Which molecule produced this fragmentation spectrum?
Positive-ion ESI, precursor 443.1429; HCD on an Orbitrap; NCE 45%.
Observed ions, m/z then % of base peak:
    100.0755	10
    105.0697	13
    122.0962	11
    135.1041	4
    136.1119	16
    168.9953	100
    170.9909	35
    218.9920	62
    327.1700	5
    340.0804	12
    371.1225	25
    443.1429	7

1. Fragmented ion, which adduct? [M+H]+
2. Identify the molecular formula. C20H24F2N2O5S
3. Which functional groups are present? amide, lactam, benzene ring, piperidine, morpholine, pyrrolidine
4. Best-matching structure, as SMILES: CC1OC2(CC3CCC(C2)N3C(=O)c2ccccc2S(=O)(=O)C(F)F)CN(C)C1=O
